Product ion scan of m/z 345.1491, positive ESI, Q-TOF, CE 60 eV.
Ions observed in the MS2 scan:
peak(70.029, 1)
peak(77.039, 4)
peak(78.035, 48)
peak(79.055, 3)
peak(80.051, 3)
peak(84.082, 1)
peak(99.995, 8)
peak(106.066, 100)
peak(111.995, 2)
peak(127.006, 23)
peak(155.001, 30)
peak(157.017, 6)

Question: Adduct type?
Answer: [M+H]+
Question: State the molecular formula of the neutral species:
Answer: C18H21ClN4O
Question: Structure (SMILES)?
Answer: CC(Nc1ncc(C(=O)N2CCCCC2)cc1Cl)c1ccccn1
